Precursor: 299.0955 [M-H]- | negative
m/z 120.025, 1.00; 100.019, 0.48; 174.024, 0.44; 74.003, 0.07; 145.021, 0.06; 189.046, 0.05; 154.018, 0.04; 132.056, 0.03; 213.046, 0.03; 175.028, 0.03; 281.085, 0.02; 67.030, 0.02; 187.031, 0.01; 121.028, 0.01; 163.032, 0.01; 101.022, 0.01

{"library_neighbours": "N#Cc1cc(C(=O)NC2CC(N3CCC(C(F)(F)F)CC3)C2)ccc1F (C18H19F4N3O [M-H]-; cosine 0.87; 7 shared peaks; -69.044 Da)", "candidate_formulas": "C12H22F2O2S2 (-0.5 ppm), C15H13FN4O2 (+1.7 ppm), C15H21FOS2 (+3.3 ppm), C12H19F3O3S (+6.9 ppm); 42 CHNOPSFCl formulas within 10 ppm", "formula": "C15H13FN4O2", "smiles": "N#Cc1cc(C(=O)NC2CC(O)C2n2cccn2)ccc1F", "name": "3-cyano-4-fluoro-N-[(1S,2R,3R)-3-hydroxy-2-(1H-pyrazol-1-yl)cyclobutyl]benzamide", "instrument": "Bruker timsTOF Pro 2", "collision_energy": "40 eV", "ccs": "166.5"}
